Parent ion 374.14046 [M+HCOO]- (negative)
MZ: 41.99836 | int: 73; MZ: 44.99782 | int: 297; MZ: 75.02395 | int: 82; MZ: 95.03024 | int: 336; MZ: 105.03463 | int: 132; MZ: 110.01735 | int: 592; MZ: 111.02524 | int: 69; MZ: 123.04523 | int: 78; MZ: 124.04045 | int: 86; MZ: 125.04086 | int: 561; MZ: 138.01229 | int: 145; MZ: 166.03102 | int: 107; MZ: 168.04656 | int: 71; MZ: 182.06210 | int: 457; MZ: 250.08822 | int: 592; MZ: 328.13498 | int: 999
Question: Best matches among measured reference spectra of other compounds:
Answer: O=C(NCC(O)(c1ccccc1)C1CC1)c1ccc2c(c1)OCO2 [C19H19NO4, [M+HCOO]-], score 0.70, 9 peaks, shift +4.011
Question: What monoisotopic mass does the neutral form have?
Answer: 329.1427
Question: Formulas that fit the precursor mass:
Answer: C17H22F3NS (-0.8 ppm), C19H20FNO3 (-1.4 ppm), C11H22ClF2N5O2 (-2.3 ppm), C10H23N3O9 (-3.6 ppm), C14H23N3O4S (+4.0 ppm); 25 CHNOPSFCl formulas within 5 ppm
Question: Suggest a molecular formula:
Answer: C19H20FNO3
Question: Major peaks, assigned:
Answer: 328.13498 C19H19FNO3-, 250.08822 C13H13FNO3-, 182.06210 C9H9FNO2-, 138.01229 C7H3FO2-, 125.04086 C7H6FO-, 110.01735 C6H3FO-, 105.03463 C7H5O-, 95.03024 C6H4F-
Question: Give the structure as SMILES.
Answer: COc1ccc(C(=O)NCC(O)(c2ccccc2)C2CC2)cc1F
Question: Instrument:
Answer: Orbitrap ID-X, MSn scans merged into one pseudo-MS2
Question: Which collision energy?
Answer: NCE 15/20/40/60 merged
